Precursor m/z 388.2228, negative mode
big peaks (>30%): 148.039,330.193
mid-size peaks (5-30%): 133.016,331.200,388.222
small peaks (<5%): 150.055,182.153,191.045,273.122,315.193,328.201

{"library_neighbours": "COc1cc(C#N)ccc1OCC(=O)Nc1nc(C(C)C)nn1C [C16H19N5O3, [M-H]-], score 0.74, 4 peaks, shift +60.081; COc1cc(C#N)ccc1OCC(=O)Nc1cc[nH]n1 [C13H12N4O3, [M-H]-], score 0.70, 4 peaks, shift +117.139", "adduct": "[M-H]-", "candidate_formulas": "C12H30F3N9S (+1.0 ppm), C17H27N9O2 (+3.4 ppm), C21H31N3O4 (-3.5 ppm), C24H33ClFN (+3.9 ppm); 22 CHNOPSFCl formulas within 5 ppm", "formula": "C21H31N3O4", "fragments": "331.200 C19H27N2O3-; 330.193 C19H26N2O3-; 148.039 C8H6NO2-", "groups": "amide, methoxy, benzene ring", "smiles": "c1cc(C=NNC(=O)C2CCC(C(C)(C)C)CC2)cc(OC)c1OCC(N)=O", "instrument": "Orbitrap ID-X", "collision_energy": "NCE 30%"}
